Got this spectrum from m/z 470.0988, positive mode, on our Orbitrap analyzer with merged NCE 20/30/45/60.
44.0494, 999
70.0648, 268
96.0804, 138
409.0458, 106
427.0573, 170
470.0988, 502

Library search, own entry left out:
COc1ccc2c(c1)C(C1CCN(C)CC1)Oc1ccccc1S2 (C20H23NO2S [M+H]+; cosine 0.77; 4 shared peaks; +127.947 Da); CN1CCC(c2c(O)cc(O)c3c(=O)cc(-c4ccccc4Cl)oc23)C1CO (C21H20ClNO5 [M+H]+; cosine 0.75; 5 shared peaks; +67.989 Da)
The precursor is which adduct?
[M+H]+
What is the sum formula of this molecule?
C22H19ClF3NO5
Which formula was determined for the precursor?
C22H20ClF3NO5+
Class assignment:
Phenylpropanoids and polyketides > Flavonoids > Flavones
Proposed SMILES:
CN1CCC(c2c(O)cc(O)c3c(=O)cc(-c4ccc(C(F)(F)F)cc4Cl)oc23)C1CO
Substance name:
Voruciclib
